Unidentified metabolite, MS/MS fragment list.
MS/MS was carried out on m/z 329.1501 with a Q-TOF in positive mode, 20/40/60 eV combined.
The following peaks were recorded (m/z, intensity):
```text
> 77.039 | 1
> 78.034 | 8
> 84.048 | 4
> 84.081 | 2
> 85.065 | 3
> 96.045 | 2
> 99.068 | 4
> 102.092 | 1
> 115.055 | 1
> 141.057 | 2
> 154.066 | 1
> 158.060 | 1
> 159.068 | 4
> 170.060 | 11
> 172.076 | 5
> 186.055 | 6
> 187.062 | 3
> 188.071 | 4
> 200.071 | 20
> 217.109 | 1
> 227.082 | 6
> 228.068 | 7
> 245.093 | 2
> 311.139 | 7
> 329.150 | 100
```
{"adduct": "[M+H]+", "formula": "C18H20N2O4", "groups": "amide; benzene ring; pyridine", "smiles": "O=C(COc1ccc(Oc2ccccn2)cc1)NC1CCCOC1", "name": "N-(oxan-3-yl)-2-[4-(pyridin-2-yloxy)phenoxy]acetamide"}
